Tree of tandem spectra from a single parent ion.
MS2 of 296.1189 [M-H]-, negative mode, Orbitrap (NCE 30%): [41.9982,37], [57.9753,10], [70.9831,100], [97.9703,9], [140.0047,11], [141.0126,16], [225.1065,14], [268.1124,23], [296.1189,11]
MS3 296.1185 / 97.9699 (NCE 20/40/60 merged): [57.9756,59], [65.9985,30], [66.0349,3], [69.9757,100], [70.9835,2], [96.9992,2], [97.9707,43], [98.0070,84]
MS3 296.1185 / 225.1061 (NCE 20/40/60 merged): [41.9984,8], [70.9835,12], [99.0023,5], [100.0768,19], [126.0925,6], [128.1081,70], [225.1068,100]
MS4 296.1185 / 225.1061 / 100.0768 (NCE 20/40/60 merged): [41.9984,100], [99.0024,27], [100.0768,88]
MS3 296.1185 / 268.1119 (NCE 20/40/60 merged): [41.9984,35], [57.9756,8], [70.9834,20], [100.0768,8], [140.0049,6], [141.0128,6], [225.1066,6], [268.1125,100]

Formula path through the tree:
C12H18N5O2S-, minus N2 gives C12H18N3O2S-
What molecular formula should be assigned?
C12H19N5O2S
Write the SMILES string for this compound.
CC(C)(C)C(=O)N1CCN(C(=O)Nc2cnns2)CC1
